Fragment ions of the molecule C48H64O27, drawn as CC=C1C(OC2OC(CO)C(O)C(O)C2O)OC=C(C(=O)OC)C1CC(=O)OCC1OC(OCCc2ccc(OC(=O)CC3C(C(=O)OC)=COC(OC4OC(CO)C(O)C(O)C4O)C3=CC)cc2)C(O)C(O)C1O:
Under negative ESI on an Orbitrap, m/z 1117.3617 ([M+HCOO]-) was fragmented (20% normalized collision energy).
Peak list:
> 30 %: [179.055 [C6H11O6-],223.060,299.112 [C14H19O7-],403.122 [C17H23O11-],523.180 [C25H31O12-],685.235 [C31H41O17-]]
5–30 %: [385.113 [C17H21O10-]]
